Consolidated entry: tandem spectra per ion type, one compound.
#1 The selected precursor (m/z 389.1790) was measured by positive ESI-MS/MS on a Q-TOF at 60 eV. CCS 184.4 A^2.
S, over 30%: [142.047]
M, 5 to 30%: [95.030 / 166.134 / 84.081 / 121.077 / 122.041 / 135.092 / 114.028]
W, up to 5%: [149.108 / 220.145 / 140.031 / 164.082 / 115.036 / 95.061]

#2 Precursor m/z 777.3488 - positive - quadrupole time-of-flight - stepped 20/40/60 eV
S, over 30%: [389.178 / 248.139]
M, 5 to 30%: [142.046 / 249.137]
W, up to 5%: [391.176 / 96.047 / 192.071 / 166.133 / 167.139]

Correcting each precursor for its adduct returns 388.1717 from 389.1790 as [M+H]+; 388.1708 from 777.3488 as [2M+H]+.
formula	C20H22F2N4O2
fragments	from the [2M+H]+ precursor, 389.178 C20H23F2N4O2+; 248.139 C13H18N3O2+; 142.046 C7H6F2N+
smiles	c1(F)ccc(N2CC(C(=O)N3CCC(c4c[nH]nc4C)CC3)CC2=O)c(F)c1
